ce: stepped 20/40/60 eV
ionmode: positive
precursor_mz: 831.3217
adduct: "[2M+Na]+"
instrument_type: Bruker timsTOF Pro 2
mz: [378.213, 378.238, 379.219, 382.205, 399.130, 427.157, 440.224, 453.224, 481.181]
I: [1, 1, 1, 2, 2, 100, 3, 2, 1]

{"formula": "C20H22F2N4O3"}
